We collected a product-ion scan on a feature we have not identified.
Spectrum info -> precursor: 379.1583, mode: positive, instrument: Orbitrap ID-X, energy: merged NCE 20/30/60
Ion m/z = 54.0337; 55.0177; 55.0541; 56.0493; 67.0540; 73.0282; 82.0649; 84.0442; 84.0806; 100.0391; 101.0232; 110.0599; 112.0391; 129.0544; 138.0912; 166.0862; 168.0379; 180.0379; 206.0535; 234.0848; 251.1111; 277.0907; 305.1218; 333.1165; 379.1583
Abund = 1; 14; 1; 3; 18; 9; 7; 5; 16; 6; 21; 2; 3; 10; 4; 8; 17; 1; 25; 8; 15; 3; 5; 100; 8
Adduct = [M+H]+
Neutral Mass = 378.1515
Precursor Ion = C15H22F3N4O4+
Fragments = 333.1165 C13H16F3N4O3+, 206.0535 C7H7F3N3O+, 101.0232 C4H5O3+
Neutral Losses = C2H6O (ethanol) to 333.1165
Diagnostic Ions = 84.0806 = tetrahydropyridinium (piperidine type)
Formula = C15H21F3N4O4
Rdbe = 6
Groups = ester, amide, piperidine, trifluoromethyl
Smiles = CCOC(=O)CCC(=O)N1CCC(n2nc(C(F)(F)F)n(C)c2=O)CC1
